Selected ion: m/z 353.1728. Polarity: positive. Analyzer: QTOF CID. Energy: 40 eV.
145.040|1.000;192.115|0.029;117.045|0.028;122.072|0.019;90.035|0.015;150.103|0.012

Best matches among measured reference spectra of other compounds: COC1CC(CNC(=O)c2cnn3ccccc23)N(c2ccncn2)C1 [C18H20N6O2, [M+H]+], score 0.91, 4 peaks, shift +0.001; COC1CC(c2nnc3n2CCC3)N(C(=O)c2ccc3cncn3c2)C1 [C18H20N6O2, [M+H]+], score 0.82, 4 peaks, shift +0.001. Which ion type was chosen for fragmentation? [M+H]+. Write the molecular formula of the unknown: C18H20N6O2. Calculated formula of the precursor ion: C18H21N6O2+. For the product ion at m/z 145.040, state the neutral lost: C10H16N4O. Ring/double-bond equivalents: 12. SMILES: CCn1nccc1C1NC(=O)CCC1NC(=O)c1cnn2ccccc12.
